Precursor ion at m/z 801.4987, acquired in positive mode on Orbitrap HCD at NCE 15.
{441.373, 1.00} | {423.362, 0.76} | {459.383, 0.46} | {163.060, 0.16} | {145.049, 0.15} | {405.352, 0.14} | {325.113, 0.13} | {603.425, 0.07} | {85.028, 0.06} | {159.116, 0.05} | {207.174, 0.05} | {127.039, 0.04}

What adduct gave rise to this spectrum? [M+H]+
Chemical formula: C42H72O14
Peak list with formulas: 603.425 C36H59O7+, 459.383 C30H51O3+, 441.373 C30H49O2+, 423.362 C30H47O+, 405.352 C30H45+, 325.113 C12H21O10+, 163.060 C6H11O5+, 145.049 C6H9O4+
If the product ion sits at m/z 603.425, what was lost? C6H14O7
Is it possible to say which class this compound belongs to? Steroids and steroid derivatives / Steroidal glycosides
Resolved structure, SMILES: CC(CCC(O)C(C)(C)O)C1CCC2(C)C3CC=C4C(CCC(OC5OC(COC6OC(CO)C(O)C(O)C6O)C(O)C(O)C5O)C4(C)C)C3(C)C(O)CC12C
Name: Mogroside II-A2
